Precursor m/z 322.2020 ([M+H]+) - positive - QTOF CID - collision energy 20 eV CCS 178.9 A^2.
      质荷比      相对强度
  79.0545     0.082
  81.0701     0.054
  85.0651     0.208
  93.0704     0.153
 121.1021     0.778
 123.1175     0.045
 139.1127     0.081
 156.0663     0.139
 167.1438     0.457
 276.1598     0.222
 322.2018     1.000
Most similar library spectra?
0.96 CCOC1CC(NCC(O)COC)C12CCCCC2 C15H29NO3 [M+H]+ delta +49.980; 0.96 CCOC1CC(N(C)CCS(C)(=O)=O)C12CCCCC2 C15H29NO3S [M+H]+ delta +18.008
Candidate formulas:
C11H27N7O2S (+0.1 ppm), C11H24F5N5 (-1.4 ppm), C18H27NO4 (+2.2 ppm), C13H28ClN5O2 (+4.9 ppm), C15H31NO4S (-8.3 ppm); 16 CHNOPSFCl formulas within 10 ppm
Formula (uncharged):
C18H27NO4
Annotated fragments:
276.1598 C16H22NO3+, 167.1438 C11H19O+, 156.0663 C7H10NO3+, 139.1127 C9H15O+, 121.1021 C9H13+, 93.0704 C7H9+, 85.0651 C5H9O+, 79.0545 C6H7+
Write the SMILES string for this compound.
C1CCC2(CC1)C(OCC)CC2N(C)Cc1cc(=O)c(O)co1
